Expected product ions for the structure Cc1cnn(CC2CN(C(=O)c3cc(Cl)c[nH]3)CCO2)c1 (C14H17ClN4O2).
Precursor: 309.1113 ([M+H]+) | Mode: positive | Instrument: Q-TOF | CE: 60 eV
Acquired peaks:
picco 83.061 int. 16 = C4H7N2+
picco 95.061 int. 39 = C5H7N2+
picco 99.996 int. 75 = C4H3ClN+
picco 100.076 int. 40 = C5H10NO+
picco 121.077 int. 63
picco 127.991 int. 100 = C5H3ClNO+
picco 139.088 int. 72 = C7H11N2O+
picco 182.130 int. 18 = C9H16N3O+
CCS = 170.1
